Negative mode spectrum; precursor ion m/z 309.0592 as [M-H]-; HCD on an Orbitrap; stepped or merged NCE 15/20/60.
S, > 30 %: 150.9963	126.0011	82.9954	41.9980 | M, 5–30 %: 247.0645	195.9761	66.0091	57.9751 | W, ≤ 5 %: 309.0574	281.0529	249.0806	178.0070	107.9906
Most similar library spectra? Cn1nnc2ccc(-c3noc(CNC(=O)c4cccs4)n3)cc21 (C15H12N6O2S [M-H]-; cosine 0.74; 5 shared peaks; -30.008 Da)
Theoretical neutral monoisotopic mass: 310.0671
Determine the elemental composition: C11H14N6OS2
Annotated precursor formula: C11H13N6OS2-
Fragment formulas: 126.0011 C5H4NOS-, 107.9906 C5H2NS-, 82.9954 C4H3S-, 66.0091 C2N3-, 57.9751 CNS-, 41.9980 CNO-
Functional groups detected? amide, thiophene
Proposed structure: CCCCn1nnc(NC(=S)NC(=O)c2cccs2)n1
